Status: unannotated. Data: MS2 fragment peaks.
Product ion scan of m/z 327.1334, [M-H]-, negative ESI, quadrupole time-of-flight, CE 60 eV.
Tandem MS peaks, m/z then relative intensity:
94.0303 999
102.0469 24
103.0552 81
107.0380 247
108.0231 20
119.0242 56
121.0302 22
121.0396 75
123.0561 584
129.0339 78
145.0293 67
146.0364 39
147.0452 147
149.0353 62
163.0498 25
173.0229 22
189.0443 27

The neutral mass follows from [M-H]- as 327.1334 + 1.0073 = 328.1407 Da.
Formula: C18H20N2O4, -5.0 ppm, RDBE 10 (one of 51 candidates at 10 ppm).
Reading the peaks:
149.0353 C7H5N2O2-, loss of C11H14O2
147.0452 C9H7O2-, loss of C9H12N2O2
146.0364 C9H6O2-, loss of C9H13N2O2
129.0339 C9H5O-, loss of C9H14N2O3
123.0561 C6H7N2O-, loss of C12H12O3
121.0396 C6H5N2O-, loss of C12H14O3
107.0380 C6H5NO-, loss of C12H14NO3
103.0552 C8H7-, loss of C10H12N2O4
94.0303 C5H4NO-, loss of C13H15NO3
Interpreted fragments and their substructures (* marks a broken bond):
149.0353 *C(=O)NCc1cc(=O)cc[nH]1
147.0452 *C(*)c1cc(OC)ccc1OC
123.0561 *NCc1cc(=O)cc[nH]1
121.0396 *NCc1cc(=O)cc[nH]1
The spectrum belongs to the C18H20N2O4 compound COc1ccc(OC)c(C2CC2C(=O)NCc2cc(=O)cc[nH]2)c1.
